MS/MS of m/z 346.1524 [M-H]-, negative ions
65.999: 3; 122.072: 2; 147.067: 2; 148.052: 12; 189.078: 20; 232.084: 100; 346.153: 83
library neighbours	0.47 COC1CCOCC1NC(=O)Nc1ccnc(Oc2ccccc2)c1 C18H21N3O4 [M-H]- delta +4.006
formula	C16H21N5O4
fragments	232.084 C10H10N5O2-, 189.078 C9H9N4O-
smiles	CCCOC(=O)CCNC(=O)c1cc(=O)n(-c2nc(C)cc(C)n2)[nH]1
instrument	Bruker timsTOF Pro 2
collision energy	stepped 20/40/60 eV
ccs	187.8
